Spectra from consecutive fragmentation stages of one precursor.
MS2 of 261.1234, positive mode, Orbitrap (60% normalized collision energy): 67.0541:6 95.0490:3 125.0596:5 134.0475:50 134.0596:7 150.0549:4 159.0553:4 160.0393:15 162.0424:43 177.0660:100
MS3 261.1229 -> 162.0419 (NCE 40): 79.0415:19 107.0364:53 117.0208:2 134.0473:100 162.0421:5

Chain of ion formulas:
C14H17N2O3+ -(C6H11O)-> C8H6N2O2+
What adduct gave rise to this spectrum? [M+H]+. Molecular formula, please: C14H16N2O3. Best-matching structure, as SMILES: COc1ccc2c(=O)n(CC3(O)CCC3)cnc2c1.
